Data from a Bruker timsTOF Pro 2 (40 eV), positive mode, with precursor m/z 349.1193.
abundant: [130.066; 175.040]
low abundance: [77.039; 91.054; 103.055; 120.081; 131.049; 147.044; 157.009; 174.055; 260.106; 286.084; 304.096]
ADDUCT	[M+H]+
FORMULA	C20H16N2O4
FRAGMENTS	175.040 C10H7O3+; 147.044 C9H7O2+; 130.066 C9H8N+; 120.081 C8H10N+
SMILES	O=C(Cc1c[nH]c2ccccc12)NCc1c(C(=O)O)oc2ccccc12
